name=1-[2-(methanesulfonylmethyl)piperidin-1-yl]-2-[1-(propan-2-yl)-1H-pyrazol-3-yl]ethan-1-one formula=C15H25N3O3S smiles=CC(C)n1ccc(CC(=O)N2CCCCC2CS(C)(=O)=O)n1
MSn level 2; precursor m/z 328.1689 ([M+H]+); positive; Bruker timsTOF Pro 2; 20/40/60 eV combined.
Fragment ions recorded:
**tall** 81.045, 123.092, 178.090, 328.169
**medium** 84.081
**short** 95.017, 98.097, 151.087
